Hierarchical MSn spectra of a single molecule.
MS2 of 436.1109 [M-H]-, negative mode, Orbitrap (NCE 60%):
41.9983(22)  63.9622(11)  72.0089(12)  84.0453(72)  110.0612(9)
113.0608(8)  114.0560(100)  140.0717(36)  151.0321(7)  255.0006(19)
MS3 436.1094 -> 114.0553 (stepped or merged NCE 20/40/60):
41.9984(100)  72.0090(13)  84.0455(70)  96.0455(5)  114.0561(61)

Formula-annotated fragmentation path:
C20H23ClN3O4S- -(C15H15ClN2O2S)-> C5H8NO2-
formula: C20H24ClN3O4S
name: N-{1-[5-(3-CHLOROPHENYL)-4-METHYL-1,1-DIOXIDO-3-ISOTHIAZOLYL]-4-PIPERIDINYL}TETRAHYDRO-2-FURANCARBOXAMIDE
smiles: CC1=C(c2cccc(Cl)c2)S(=O)(=O)N=C1N1CCC(NC(=O)C2CCCO2)CC1
